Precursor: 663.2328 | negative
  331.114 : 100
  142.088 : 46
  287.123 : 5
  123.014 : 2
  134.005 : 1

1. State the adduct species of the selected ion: [2M-H]-
2. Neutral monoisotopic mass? 332.1195
3. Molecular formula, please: C17H20N2O3S
4. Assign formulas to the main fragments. 287.123 C16H19N2OS-, 142.088 C7H12NO2-
5. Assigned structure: c1ccc2nc(CCC(=O)NC3(C(=O)O)CCCCC3)sc2c1
6. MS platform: Bruker timsTOF Pro 2
7. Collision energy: stepped 20/40/60 eV
8. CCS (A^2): 253.4
